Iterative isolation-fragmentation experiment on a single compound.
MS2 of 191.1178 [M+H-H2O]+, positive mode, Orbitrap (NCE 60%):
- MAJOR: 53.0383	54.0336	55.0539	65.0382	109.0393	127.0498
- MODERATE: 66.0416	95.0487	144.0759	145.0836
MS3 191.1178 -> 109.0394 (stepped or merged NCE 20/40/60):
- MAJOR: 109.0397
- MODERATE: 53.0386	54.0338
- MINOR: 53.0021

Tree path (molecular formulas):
C11H15N2O+ -(C6H10)-> C5H5N2O+
Q: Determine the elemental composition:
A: C11H16N2O2
Q: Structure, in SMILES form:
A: Cc1cc(C(=O)O)nn1C1CCCCC1
Q: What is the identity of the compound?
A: 1-cyclohexyl-5-methyl-1H-pyrazole-3-carboxylic acid
